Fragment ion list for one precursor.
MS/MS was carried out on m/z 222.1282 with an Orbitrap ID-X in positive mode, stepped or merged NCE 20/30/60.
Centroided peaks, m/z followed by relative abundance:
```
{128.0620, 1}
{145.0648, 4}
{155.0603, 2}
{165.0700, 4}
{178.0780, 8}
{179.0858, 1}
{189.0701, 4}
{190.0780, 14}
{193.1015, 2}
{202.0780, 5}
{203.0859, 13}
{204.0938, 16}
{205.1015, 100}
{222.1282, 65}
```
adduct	[M+H]+
neutral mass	221.1204
precursor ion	C16H16N+
fragments	205.1015 C16H13+; 204.0938 C16H12+; 190.0780 C15H10+; 189.0701 C15H9+; 178.0780 C14H10+
neutral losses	H3N (ammonia) to 205.1015
formula	C16H15N
rdbe	10
class	Benzenoids / Dibenzocycloheptenes
groups	secondary amine; benzene ring
smiles	c1ccc2c(c1)C1Cc3ccccc3C2(C)N1
